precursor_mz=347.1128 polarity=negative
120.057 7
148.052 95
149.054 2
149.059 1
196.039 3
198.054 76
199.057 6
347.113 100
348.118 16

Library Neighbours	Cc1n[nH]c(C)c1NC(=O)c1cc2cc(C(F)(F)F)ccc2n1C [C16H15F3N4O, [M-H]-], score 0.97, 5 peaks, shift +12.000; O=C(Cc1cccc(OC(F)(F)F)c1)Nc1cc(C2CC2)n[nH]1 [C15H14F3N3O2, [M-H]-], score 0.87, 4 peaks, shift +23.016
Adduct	[M-H]-
Candidate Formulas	C11H23ClF2N4O2S (+0.7 ppm), C17H15F3N4O (+0.8 ppm), C16H26Cl2N2S (+2.0 ppm), C8H22Cl2N8O3 (+2.5 ppm); 91 CHNOPSFCl formulas within 10 ppm
Formula	C17H15F3N4O
Fragments	198.054 C10H7F3N-; 196.039 C10H5F3N-; 148.052 C7H6N3O-; 120.057 C6H6N3-
Smiles	Cc1nccc(CNC(=O)c2cc3cc(C(F)(F)F)ccc3n2C)n1
Instrument	Bruker timsTOF Pro 2
Collision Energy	20 eV
Ccs	183.5
